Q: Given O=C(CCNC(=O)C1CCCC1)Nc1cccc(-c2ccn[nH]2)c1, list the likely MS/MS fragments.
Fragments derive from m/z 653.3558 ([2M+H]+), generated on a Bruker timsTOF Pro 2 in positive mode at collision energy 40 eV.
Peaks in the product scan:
intense (30-100%) at m/z 168.1028.
moderate (5-30%) at m/z 160.0857	214.0987.
faint (0-5%) at m/z 97.0666	126.0925	169.1219	231.1276	327.1818.
